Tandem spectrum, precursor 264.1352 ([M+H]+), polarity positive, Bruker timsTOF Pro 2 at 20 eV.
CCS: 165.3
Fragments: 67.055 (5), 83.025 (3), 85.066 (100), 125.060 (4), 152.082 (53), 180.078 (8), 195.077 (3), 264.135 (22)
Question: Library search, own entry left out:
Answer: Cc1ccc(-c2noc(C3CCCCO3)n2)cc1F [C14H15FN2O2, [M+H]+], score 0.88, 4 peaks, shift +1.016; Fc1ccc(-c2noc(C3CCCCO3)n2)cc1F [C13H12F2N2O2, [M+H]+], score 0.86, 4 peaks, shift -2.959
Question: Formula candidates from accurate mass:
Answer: C11H22NO4P (-2.7 ppm), C13H17N3O3 (+3.5 ppm), C11H14FN7 (-5.9 ppm), C13H17F4N (-6.8 ppm), C7H18N7O2P (+7.5 ppm); 11 CHNOPSFCl formulas within 10 ppm
Question: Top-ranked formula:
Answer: C13H17N3O3
Question: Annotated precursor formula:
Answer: C13H18N3O3+
Question: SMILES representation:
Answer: CCCc1nc(-c2noc(C3CCCCO3)n2)co1
